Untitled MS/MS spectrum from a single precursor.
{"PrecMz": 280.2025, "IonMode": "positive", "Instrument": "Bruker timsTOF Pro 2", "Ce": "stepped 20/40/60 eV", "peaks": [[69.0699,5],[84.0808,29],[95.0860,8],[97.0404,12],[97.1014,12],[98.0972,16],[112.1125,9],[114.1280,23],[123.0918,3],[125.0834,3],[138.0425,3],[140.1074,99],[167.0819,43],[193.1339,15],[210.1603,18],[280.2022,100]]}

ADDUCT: [M+H]+
NEUTRAL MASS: 279.1947
PRECURSOR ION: C15H26N3O2+
FRAGMENTS: 210.1603 C11H20N3O+, 167.0819 C8H11N2O2+, 140.1074 C8H14NO+, 114.1280 C7H16N+, 84.0808 C5H10N+
FORMULA: C15H25N3O2
RDBE: 5
GROUPS: urea
SMILES: CCCc1ncc(CNC(=O)N2CCCC(C)CC2)o1
